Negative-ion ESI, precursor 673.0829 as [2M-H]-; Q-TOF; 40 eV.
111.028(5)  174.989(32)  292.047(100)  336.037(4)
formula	C15H15NO4S2
fragments	336.037 C15H14NO4S2-; 292.047 C14H14NO2S2-; 174.989 C6H7O2S2-; 111.028 C6H7S-
name	1-[(5-ethylthiophen-2-yl)sulfonyl]-2,3-dihydro-1H-indole-3-carboxylic acid
smiles	CCc1ccc(S(=O)(=O)N2CC(C(=O)O)c3ccccc32)s1
